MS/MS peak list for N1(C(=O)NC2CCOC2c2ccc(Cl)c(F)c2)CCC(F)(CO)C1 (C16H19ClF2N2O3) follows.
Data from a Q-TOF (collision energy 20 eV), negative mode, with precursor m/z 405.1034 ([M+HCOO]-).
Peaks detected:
M/Z|Int.
159.001|0.09
240.023|0.04
258.032|0.03
309.079|0.04
339.092|0.82
359.098|1.00
CCS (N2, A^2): 190.0
